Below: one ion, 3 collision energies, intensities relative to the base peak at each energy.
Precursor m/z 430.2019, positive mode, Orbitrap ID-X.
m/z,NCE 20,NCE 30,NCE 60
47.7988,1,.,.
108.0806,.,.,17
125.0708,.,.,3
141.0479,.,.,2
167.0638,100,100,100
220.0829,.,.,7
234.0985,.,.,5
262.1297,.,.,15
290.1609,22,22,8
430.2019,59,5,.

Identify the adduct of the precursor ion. [M+H]+. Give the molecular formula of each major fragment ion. 290.1609 C14H20N5O2+; 262.1297 C12H16N5O2+; 167.0638 C8H11N2S+. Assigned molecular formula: C20H27N7O2S. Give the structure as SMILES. Cc1cc(C)nc(SCCn2c(N3CCC(C)CC3)nc3c2c(=O)[nH]c(=O)n3C)n1.
